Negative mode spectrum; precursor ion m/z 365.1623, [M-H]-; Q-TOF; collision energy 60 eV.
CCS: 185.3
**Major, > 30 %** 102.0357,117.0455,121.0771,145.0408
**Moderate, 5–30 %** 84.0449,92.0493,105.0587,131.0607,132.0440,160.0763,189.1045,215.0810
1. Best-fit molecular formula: C20H22N4O3
2. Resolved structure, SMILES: NC(=O)c1ccccc1NCC(=O)NCc1cccc(NC(=O)C2CC2)c1
